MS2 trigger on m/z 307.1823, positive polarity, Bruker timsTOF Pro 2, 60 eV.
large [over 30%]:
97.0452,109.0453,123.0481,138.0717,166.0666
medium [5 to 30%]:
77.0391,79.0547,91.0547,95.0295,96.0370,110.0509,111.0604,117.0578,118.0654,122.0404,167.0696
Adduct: [M+H]+
Candidate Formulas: C18H27O2P (+0.5 ppm), C17H23FN2O2 (+2.2 ppm), C15H28FO3P (-3.2 ppm), C12H23F5N2O (+6.4 ppm); 17 CHNOPSFCl formulas within 10 ppm
Formula: C17H23FN2O2
Fragments: 166.0666 C9H9FNO+, 123.0481 C7H6FN+, 97.0452 C6H6F+
Groups: amide, alcohol, aniline nitrogen, benzene ring, aryl fluoride
Smiles: CN(C)c1ccc(C(=O)NC2C3CCC(C3)C2CO)c(F)c1
